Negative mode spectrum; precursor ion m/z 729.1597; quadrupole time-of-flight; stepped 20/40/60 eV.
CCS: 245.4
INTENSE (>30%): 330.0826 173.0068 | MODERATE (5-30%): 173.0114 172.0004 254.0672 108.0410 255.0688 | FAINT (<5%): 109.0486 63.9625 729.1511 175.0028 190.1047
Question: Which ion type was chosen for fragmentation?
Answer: [2M-H]-
Question: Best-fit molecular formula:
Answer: C18H20ClNO3S
Question: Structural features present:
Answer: amide; sulfone; benzene ring; aryl chloride
Question: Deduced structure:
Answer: CC(c1ccc(S(C)(=O)=O)cc1)N(C)C(=O)Cc1ccccc1Cl
